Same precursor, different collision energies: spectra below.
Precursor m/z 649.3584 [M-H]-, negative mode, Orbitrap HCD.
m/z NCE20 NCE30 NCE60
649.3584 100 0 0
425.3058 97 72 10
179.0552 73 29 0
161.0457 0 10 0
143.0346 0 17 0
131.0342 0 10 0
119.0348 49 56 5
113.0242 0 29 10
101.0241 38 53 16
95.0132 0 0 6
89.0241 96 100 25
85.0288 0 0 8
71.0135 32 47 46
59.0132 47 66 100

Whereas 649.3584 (C35H53O11-) is the most intense fragment under gentle conditions, 59.0132 (C2H3O2-) prevails under harsh ones.
Fragments	425.3058 C28H41O3-; 179.0552 C6H11O6-; 161.0457 C6H9O5-; 143.0346 C6H7O4-; 119.0348 C4H7O4-; 113.0242 C5H5O3-; 101.0241 C4H5O3-; 89.0241 C3H5O3-
Formula	C35H54O11
Name	Fallaxsaponin A
Smiles	CC1(C)CCC2(C(=O)O)CCC3=C(CCC4C3(C)CCC3C4(C)CC(O)C(OC4OC(CO)C(O)C(O)C4O)C3(C)C(=O)O)C2C1
